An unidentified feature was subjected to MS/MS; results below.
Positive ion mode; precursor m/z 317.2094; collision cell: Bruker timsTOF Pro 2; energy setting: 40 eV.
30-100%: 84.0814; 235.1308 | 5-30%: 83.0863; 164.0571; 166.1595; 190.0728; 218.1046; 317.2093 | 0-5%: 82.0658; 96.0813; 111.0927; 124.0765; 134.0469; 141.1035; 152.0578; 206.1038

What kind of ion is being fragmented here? [M+H]+
Monoisotopic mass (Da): 316.2012
Molecular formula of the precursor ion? C16H25N6O+
Assign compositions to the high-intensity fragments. 235.1308 C10H15N6O+, 218.1046 C10H12N5O+, 190.0728 C8H8N5O+, 166.1595 C11H20N+, 164.0571 C6H6N5O+, 84.0814 C5H10N+, 83.0863 C6H11+, 82.0658 C5H8N+
Formula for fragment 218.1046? C10H12N5O+
If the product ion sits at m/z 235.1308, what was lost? C6H10
Diagnostic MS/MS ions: 84.0814 = tetrahydropyridinium (piperidine type)
What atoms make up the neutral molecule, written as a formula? C16H24N6O
What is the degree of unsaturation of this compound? 8
Substructures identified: amide, tertiary amine, nitrile, piperidine
What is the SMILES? C(=O)(Cn1cnc(C#N)n1)NC1CCN(C2CCCCC2)CC1
Identify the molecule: 2-(3-cyano-1H-1,2,4-triazol-1-yl)-N-(1-cyclohexylpiperidin-4-yl)acetamide
